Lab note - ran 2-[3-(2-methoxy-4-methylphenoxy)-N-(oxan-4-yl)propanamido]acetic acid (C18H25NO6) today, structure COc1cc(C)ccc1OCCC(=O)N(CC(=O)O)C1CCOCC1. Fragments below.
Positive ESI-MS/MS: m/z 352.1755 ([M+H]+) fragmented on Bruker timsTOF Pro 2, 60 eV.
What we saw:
**Strong [above 30% of base peak]** 136.053
**Medium [5-30%]** 91.055,123.081,135.045
**Weak [below 5%]** 84.045,106.042,108.057,151.076
Collision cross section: 185.6
